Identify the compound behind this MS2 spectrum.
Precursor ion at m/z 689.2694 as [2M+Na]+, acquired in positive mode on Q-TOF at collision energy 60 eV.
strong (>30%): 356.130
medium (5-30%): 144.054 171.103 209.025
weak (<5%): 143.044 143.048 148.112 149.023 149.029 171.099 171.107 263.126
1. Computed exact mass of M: 333.1399
2. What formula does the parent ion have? C36H46N2NaO6S2+
3. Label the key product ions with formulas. 356.130 C18H23NNaO3S+, 209.025 C8H10NaO3S+, 143.048 C8H8NaO+
4. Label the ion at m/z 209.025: C8H10NaO3S+
5. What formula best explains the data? C18H23NO3S
6. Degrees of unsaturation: 8
7. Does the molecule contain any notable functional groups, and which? methoxy, aniline nitrogen, sulfonamide, benzene ring
8. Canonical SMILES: CCc1cccc(CC)c1NS(=O)(=O)c1cc(C)ccc1OC
